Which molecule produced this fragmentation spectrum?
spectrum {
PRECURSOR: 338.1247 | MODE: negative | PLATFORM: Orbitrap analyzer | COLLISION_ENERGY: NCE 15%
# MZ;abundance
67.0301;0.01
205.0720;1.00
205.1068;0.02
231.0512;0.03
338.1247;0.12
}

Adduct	[M-H]-
Fragments	205.0720 C9H9N4O2-
Formula	C17H17N5O3
Smiles	Cc1ccc(NC(=O)NNC(=O)c2ccc(Cn3cccn3)o2)cc1
Name	N-(4-methylphenyl)-2-[5-(1H-pyrazol-1-ylmethyl)-2-furoyl]hydrazinecarboxamide
